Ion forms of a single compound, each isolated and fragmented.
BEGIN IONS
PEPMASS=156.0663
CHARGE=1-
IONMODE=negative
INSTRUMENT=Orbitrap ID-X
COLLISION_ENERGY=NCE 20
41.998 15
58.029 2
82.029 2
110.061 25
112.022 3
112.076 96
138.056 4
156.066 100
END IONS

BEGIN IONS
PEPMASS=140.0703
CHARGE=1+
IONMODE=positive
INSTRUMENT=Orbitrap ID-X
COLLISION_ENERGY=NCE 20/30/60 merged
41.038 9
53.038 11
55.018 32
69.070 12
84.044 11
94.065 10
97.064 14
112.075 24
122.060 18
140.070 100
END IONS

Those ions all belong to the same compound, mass 157.0736 from 156.0663 as [M-H]-, 157.0736 from 140.0703 as [M+H-H2O]+.
State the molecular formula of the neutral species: C7H11NO3. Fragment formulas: from the [M-H]- precursor, 138.056 C7H8NO2-; 112.076 C6H10NO-; 110.061 C6H8NO-; 41.998 CNO-. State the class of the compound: Organoheterocyclic compounds > Pyrrolidines. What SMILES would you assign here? O=C(O)CCC1CCC(=O)N1.
